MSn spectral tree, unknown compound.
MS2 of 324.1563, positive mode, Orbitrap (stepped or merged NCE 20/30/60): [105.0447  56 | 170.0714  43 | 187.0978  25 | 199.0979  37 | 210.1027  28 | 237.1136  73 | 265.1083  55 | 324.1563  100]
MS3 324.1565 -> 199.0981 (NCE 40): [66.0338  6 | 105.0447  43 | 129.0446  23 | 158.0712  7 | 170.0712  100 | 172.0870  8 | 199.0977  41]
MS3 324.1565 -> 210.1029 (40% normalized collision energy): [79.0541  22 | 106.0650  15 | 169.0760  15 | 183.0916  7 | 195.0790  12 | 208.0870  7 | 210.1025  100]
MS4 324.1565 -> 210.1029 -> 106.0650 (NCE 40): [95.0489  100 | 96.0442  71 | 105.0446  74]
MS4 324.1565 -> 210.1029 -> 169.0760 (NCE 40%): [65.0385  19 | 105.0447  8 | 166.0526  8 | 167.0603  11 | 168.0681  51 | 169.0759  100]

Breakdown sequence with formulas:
C16H18N7O+ -(C5H7N3O)-> C11H11N4+
C16H18N7O+ -(C3H6N4O)-> C13H12N3+ -(C2H3N)-> C11H9N2+
Adduct	[M+H]+
Formula	C16H17N7O
Smiles	Cc1cc(N2CC(O)(c3cnnn3C)C2)nc(-c2ccccn2)n1
